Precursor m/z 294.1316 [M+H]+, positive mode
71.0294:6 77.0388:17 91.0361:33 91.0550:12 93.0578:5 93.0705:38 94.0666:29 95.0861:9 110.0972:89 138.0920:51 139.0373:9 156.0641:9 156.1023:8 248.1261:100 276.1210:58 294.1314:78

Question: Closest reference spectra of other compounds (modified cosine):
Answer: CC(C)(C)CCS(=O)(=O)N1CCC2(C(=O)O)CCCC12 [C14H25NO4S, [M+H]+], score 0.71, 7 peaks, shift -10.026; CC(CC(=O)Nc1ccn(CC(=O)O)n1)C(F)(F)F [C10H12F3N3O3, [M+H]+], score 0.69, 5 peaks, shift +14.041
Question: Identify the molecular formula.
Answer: C13H18F3NO3
Question: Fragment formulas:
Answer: 276.1210 C13H17F3NO2+, 248.1261 C12H17F3NO+, 110.0972 C7H12N+, 91.0361 C4H5F2+, 77.0388 C6H5+
Question: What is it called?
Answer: 2-(4,4,4-trifluoro-3-methylbutanoyl)-2-azabicyclo[2.2.2]octane-6-carboxylic acid
Question: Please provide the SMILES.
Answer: CC(CC(=O)N1CC2CCC1C(C(=O)O)C2)C(F)(F)F
Question: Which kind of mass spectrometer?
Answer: Bruker timsTOF Pro 2
Question: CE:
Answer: 20/40/60 eV combined
Question: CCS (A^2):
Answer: 156.0
